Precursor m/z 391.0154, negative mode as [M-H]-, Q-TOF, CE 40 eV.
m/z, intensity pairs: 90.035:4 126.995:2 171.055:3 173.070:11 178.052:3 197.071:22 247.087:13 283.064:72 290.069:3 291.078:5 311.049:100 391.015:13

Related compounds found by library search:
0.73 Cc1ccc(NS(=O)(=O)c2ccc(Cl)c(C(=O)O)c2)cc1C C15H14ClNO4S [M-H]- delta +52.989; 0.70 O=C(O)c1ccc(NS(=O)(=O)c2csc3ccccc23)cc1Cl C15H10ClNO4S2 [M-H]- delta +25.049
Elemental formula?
C17H13ClN2O5S
Formula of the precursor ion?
C17H12ClN2O5S-
Structural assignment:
O=C(O)c1ccc(S(=O)(=O)Nc2ccc3oc(C4CC4)nc3c2)cc1Cl
